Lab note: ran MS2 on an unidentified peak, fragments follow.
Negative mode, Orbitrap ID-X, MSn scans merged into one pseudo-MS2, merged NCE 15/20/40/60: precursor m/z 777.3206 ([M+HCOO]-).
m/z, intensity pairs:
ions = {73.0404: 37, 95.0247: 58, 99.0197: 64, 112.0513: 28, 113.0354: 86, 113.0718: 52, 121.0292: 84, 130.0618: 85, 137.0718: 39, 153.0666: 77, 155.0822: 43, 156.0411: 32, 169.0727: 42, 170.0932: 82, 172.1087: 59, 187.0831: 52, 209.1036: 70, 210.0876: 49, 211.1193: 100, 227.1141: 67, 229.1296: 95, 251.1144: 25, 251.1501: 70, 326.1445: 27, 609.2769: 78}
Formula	C36H44N8O9
Class	Amino acids, peptides, and analogues
Smiles	C12CCCN1C(=O)C(Cc1c[nH]c3ccccc13)NC(=O)CNC(=O)C(C(O)c1ccc(O)cc1)NC(=O)CNC(=O)C(C(C)C)NC(=O)CNC2=O
